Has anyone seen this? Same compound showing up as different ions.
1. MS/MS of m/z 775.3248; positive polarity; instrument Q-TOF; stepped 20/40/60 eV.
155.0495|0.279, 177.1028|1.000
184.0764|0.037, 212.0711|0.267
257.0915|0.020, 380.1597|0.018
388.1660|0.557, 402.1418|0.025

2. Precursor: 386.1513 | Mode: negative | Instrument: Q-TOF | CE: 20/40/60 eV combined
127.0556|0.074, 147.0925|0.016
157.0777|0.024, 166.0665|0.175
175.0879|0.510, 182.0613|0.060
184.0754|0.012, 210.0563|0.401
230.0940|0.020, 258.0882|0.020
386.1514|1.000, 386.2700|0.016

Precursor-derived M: 387.1588 from 775.3248 as [2M+H]+, 387.1586 from 386.1513 as [M-H]-.
{"formula": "C23H21N3O3", "fragments": "from the [2M+H]+ precursor, 388.1660 C23H22N3O3+; 212.0711 C13H10NO2+; 184.0764 C12H10NO+; 177.1028 C10H13N2O+; 155.0495 C11H7O+", "smiles": "O=C(CNC(=O)c1ccc2ccccc2c1)Nc1cccc(N2CCCC2=O)c1", "name": "2-[(naphthalen-2-yl)formamido]-N-[3-(2-oxopyrrolidin-1-yl)phenyl]acetamide"}
